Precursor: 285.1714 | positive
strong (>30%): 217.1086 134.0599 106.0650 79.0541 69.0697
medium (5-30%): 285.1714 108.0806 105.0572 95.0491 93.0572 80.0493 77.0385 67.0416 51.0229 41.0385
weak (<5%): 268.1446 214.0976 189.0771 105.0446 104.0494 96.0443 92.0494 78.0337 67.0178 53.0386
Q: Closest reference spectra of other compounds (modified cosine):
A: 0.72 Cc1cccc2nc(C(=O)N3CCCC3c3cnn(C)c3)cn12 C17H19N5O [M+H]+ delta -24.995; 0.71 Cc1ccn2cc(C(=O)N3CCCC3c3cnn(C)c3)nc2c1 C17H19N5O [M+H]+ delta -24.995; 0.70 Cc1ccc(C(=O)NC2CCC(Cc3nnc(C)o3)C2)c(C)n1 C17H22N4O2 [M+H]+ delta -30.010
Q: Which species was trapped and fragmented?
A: [M+H]+
Q: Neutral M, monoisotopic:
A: 284.1637
Q: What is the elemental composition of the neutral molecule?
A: C16H20N4O
Q: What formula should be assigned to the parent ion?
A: C16H21N4O+
Q: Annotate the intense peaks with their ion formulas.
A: 217.1086 C11H13N4O+; 134.0599 C8H8NO+; 108.0806 C7H10N+; 106.0650 C7H8N+; 69.0697 C5H9+
Q: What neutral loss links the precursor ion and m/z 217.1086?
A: C5H8
Q: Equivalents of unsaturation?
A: 9
Q: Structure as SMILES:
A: CC(C1CC1)n1cc(NC(=O)c2cc[nH]c2C2CC2)cn1
Q: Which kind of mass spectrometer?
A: Orbitrap ID-X, MSn scans merged into one pseudo-MS2
Q: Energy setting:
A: merged NCE 20/30/40/60
